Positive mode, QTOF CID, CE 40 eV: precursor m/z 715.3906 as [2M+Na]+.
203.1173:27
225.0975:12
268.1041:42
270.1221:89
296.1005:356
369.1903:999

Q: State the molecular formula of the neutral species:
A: C18H26N4O3
Q: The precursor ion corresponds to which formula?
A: C36H52N8NaO6+
Q: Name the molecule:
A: 1-[2-(4-benzoylpiperazin-1-yl)acetyl]-3-tert-butylurea
Q: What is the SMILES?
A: CC(C)(C)NC(=O)NC(=O)CN1CCN(C(=O)c2ccccc2)CC1
